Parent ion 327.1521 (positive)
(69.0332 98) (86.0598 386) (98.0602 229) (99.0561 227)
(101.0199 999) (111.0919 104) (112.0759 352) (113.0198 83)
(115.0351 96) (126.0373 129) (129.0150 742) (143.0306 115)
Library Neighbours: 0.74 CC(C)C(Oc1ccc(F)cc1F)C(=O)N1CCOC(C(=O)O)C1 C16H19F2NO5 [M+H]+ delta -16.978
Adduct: [M+H]+
Formula: C16H20F2N2O3
Fragments: 143.0306 C7H5F2O+; 129.0150 C6H3F2O+; 112.0759 C6H10NO+; 111.0919 C6H11N2+; 101.0199 C5H3F2+; 99.0561 C4H7N2O+; 98.0602 C5H8NO+; 86.0598 C4H8NO+
Rdbe: 7
Groups: amide; lactam; benzene ring; aryl fluoride
Smiles: CC(C)C(Oc1ccc(F)cc1F)C(=O)N1CCNC(=O)CC1
Instrument: Bruker timsTOF Pro 2
Collision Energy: 60 eV
Ccs: 171.4
